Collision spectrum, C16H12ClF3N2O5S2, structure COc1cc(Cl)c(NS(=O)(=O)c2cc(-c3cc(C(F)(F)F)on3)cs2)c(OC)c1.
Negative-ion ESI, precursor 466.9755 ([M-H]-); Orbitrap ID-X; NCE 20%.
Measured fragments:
ProductMz  Rel. Int.  assignment
--------------------------------
466.974    1000       C16H11ClF3N2O5S2-
451.950    321        C15H8ClF3N2O5S2-
217.989    164
281.950    136
136.001    49         C4HF3NO-
